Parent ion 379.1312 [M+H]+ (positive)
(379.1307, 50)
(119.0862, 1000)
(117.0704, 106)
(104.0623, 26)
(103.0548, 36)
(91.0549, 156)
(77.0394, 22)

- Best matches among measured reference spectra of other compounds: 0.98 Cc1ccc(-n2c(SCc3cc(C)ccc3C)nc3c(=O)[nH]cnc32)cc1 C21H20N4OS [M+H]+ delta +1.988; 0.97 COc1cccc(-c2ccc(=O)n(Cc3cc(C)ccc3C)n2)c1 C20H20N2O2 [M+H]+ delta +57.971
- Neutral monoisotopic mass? 378.1225
- Formula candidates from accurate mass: C16H24FO7P (-1.2 ppm), C16H21F3N2O3S (+3.8 ppm), C13H19F5N2O5 (+6.6 ppm); 130 CHNOPSFCl formulas within 10 ppm
- Deduce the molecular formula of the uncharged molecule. C16H21F3N2O3S
- Substructures: amide; sulfonamide; benzene ring; trifluoromethyl
- What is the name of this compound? 2-methyl-N-[2-(4-methylphenyl)ethyl]-1,1-dioxo-N-(2,2,2-trifluoroethyl)-1lambda6,2-thiazolidine-5-carboxamide
- Structure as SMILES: Cc1ccc(CCN(CC(F)(F)F)C(=O)C2CCN(C)S2(=O)=O)cc1
- Instrument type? Bruker timsTOF Pro 2
- CE: stepped 20/40/60 eV
